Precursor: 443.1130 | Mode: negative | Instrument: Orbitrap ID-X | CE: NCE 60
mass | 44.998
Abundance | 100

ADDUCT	[M+HCOO]-
NEUTRAL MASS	398.1146
FORMULA	C20H19ClN4O3
PRECURSOR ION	C21H20ClN4O5-
SMILES	O=C(COc1ccc(Cl)cc1)N1CC(n2cc(COc3ccccc3)nn2)C1
